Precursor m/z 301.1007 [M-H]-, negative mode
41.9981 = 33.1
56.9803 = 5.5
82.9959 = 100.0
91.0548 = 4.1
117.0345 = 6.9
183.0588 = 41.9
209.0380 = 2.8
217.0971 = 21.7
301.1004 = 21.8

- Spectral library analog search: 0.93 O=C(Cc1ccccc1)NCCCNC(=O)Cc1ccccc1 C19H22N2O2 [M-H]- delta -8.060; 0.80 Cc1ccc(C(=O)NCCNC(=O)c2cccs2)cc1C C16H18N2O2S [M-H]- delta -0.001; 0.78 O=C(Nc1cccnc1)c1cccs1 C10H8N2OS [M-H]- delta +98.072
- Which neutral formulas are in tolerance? C14H20FO4P (-1.2 ppm), C16H18N2O2S (-3.1 ppm), C7H17F2N6O3P (+4.0 ppm); 25 CHNOPSFCl formulas within 5 ppm
- Neutral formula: C16H18N2O2S
- MS2 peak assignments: 217.0971 C12H13N2O2-; 183.0588 C8H11N2OS-; 117.0345 C8H5O-; 82.9959 C4H3S-; 41.9981 CNO-
- Best-matching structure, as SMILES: O=C(Cc1ccccc1)NCCCNC(=O)c1cccs1
- Which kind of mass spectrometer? Orbitrap ID-X, MSn scans merged into one pseudo-MS2
- Collision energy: stepped or merged NCE 20/30/40/60
